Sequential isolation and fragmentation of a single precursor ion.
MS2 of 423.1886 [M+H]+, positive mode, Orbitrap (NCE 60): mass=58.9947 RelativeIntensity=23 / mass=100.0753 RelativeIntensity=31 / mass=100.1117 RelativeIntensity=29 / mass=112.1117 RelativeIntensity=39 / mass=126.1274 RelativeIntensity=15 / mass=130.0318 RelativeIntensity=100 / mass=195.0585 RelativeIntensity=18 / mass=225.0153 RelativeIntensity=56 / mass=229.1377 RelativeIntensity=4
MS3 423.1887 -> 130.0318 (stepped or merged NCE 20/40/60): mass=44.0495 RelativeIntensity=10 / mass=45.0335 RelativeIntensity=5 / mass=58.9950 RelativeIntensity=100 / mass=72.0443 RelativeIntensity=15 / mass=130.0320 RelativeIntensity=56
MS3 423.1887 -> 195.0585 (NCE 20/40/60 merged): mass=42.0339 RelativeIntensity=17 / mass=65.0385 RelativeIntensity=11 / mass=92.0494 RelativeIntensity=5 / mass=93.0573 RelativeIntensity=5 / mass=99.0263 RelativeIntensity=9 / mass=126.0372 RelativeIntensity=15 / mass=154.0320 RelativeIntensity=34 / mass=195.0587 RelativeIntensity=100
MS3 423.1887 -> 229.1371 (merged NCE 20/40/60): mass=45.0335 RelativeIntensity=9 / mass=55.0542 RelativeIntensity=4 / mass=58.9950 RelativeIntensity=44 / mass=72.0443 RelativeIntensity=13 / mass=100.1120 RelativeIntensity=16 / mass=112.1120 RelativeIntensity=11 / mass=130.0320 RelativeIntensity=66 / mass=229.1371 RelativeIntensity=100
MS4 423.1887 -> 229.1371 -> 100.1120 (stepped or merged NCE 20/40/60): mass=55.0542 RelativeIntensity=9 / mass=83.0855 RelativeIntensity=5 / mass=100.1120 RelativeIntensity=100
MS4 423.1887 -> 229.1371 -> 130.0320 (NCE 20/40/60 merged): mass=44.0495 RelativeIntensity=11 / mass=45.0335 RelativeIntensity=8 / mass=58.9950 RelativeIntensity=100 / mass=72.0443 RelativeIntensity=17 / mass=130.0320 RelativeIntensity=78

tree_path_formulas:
C20H31N4O2S2+ -(C15H23N3OS)-> C5H8NOS+
C20H31N4O2S2+ -(C11H20N2OS)-> C9H11N2OS+
C20H31N4O2S2+ -(C9H10N2OS)-> C11H21N2OS+ -(C5H7NOS)-> C6H14N+
C20H31N4O2S2+ -(C9H10N2OS)-> C11H21N2OS+ -(C6H13N)-> C5H8NOS+
Question: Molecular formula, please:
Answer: C20H30N4O2S2
Question: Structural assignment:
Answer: Cc1sc2nc(CSC(C)C(=O)NCCN3CCCC(C)C3)[nH]c(=O)c2c1C
